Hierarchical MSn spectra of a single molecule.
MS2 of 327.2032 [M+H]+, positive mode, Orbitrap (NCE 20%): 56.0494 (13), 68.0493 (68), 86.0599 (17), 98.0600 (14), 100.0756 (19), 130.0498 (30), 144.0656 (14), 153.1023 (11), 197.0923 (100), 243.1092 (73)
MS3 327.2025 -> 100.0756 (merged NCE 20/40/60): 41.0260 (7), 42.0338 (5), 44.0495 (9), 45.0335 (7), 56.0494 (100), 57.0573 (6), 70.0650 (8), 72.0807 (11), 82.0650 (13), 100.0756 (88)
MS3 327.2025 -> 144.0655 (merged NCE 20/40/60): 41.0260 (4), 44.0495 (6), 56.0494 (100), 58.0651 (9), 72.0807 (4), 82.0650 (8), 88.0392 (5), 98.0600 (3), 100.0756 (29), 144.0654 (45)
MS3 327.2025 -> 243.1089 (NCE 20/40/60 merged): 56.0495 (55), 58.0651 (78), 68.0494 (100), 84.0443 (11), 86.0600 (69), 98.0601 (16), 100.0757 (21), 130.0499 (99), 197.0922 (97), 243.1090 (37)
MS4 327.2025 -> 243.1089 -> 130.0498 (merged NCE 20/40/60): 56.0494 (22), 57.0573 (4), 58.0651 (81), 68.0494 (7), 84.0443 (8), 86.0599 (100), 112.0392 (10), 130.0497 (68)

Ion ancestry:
C15H27N4O4+ -(C10H17N3O3)-> C5H10NO+
C15H27N4O4+ -(C9H17N3O)-> C6H10NO3+
C15H27N4O4+ -(C6H12)-> C9H15N4O4+ -(C4H7N3O)-> C5H8NO3+
formula: C15H26N4O4
smiles: CC(C)CC(C)OC(=O)N1CCOC(Cn2cc(CO)nn2)C1
